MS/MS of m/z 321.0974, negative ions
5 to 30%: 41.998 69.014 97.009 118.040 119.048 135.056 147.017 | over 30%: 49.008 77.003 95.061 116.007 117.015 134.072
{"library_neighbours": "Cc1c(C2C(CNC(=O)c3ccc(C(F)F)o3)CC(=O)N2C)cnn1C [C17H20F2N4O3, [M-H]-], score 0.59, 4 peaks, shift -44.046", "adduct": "[M-H]-", "formula": "C12H14F4N4O2", "precursor_ion": "C12H13F4N4O2-", "fragments": "134.072 C7H8N3-, 95.061 C5H7N2-, 41.998 CNO-", "smiles": "Cc1cc(C)n(CC(=O)N2N=C(C(F)F)CC2(O)C(F)F)n1", "instrument": "Orbitrap ID-X", "collision_energy": "NCE 60"}
